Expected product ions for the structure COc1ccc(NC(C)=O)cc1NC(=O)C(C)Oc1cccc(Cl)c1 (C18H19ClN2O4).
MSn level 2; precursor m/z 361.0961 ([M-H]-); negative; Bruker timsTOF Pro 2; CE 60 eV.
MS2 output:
above 30% of base peak | 126.9954 [C6H4ClO-]
5-30% | 148.0270, 149.0349, 191.0460 [C9H7N2O3-], 203.0452, 223.0506, 231.0328
below 5% | 91.0191 [C6H3O-], 121.0399, 165.0442, 175.0507 [C9H7N2O2-], 188.0234, 195.0555, 273.0451 [C14H10ClN2O2-]
CCS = 188.5
